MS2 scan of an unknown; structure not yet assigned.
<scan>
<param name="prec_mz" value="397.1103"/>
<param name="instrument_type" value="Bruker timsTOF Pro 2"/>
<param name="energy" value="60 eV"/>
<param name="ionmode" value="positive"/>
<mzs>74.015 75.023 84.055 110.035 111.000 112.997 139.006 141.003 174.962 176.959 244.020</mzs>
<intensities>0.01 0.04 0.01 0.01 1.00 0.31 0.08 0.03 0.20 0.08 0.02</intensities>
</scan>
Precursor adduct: [M+H]+
Top-ranked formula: C17H21ClN4O3S
2D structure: CC(C)n1nccc1NC(=O)C1CCCN1S(=O)(=O)c1ccc(Cl)cc1
